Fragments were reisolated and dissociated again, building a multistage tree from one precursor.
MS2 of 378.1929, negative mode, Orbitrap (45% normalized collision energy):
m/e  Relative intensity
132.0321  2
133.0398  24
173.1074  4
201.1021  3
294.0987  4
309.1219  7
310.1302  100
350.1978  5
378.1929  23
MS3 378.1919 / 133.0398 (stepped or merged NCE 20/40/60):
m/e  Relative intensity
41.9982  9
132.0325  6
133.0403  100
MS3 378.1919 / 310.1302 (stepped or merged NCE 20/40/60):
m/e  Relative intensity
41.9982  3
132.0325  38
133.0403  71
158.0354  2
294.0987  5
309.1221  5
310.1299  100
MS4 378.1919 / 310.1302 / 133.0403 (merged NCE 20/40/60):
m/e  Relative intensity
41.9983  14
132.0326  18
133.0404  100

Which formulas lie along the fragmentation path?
C21H24N5O2-, minus C14H19N3O gives C7H5N2O-
C21H24N5O2-, minus C5H8 gives C16H16N5O2-, minus C9H11N3O gives C7H5N2O-
Which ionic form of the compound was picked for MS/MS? [M-H]-. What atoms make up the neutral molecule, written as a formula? C21H25N5O2. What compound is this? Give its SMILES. CN(C)c1cc(CNC(=O)c2ccc3c(c2)[nH]c(=O)n3C2CCCC2)ccn1. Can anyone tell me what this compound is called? 1-cyclopentyl-N-{[2-(dimethylamino)pyridin-4-yl]methyl}-2-oxo-2,3-dihydro-1H-1,3-benzodiazole-5-carboxamide.
